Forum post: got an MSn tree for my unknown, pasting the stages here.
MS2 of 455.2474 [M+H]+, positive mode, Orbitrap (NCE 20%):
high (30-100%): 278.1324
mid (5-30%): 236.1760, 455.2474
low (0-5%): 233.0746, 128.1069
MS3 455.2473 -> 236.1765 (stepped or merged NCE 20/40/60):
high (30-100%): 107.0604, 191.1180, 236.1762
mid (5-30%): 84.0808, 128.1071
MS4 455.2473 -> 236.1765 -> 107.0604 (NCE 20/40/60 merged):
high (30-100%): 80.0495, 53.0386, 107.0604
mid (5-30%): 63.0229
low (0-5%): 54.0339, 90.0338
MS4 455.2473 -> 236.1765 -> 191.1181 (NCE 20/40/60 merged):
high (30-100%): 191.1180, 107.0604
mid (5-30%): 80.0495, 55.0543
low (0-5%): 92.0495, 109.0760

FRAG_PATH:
C25H35N4O2S+ -(C12H13NOS)-> C13H22N3O+ -(C7H15NO)-> C6H7N2+
C25H35N4O2S+ -(C12H13NOS)-> C13H22N3O+ -(C2H7N)-> C11H15N2O+
1. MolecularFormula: C25H34N4O2S
2. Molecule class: Benzenoids > Benzene and substituted derivatives > N-phenylthioureas
3. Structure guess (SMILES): C(=O)(NC(=S)Nc1ccc(NC(=O)CCCCN(C)C)cc1)c1ccc(C(C)(C)C)cc1
4. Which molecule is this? Tenovin-6
